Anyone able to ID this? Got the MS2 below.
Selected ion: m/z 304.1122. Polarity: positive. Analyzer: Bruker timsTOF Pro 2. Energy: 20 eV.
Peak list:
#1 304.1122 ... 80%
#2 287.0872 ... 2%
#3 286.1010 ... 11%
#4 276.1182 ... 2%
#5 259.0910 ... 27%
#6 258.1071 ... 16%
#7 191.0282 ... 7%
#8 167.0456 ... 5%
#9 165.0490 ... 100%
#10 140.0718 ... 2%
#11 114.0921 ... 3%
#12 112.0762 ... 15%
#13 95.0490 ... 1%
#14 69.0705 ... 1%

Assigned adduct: [M+H]+. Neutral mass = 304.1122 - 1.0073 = 303.1049 Da.
44 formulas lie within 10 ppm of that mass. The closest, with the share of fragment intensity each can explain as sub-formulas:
C15H17N3O2S +2.6 ppm, 97%
C14H19ClFNO3 +3.9 ppm, 96%
C13H19FNO4P +4.5 ppm, 96%
Result: C15H17N3O2S (+2.6 ppm, RDBE 9). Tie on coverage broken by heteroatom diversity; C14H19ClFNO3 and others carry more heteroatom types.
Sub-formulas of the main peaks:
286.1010 C15H16N3OS+, loss of water (H2O)
259.0910 C14H15N2OS+, loss of formamide (or NH3 + CO) (CH3NO)
258.1071 C14H16N3S+, loss of CH2O2
165.0490 C8H9N2S+, loss of C7H9NO2
112.0762 C6H10NO+, loss of C9H8N2OS
Fragment-to-structure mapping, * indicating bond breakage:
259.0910 *CCCCC(*)C(=O)Nc1nc2ccc(C)cc2s1
165.0490 *Nc1nc2ccc(C)cc2s1
112.0762 *C1CCCCC(=O)N1
Formula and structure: C15H17N3O2S; Cc1ccc2nc(NC(=O)C3CCCCC(=O)N3)sc2c1
